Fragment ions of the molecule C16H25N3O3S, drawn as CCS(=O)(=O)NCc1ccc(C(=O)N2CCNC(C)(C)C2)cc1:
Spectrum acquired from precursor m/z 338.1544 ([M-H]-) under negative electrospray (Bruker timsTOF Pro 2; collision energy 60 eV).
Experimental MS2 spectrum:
63.9622 = 38 <O2S->; 77.9649 = 31 <NO2S->; 93.0010 = 28 <C2H5O2S->; 173.0711 = 6 <C10H9N2O->; 201.1046 = 8 <C12H13N2O->; 217.1345 = 100 <C13H17N2O->
CCS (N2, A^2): 191.3
